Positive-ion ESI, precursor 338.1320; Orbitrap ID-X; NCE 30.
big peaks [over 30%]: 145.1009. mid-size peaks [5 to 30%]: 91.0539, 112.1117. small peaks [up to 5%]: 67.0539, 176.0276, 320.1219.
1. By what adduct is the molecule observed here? [M+H]+
2. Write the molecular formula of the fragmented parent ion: C19H20N3OS+
3. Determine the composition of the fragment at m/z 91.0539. C7H7+
4. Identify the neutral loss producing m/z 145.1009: C8H7N3OS
5. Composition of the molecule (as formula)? C19H19N3OS
6. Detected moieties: amide, benzene ring
7. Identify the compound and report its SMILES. c1ccccc1C1(C(=O)Nc2c(C)ccc3nsnc23)CCCC1
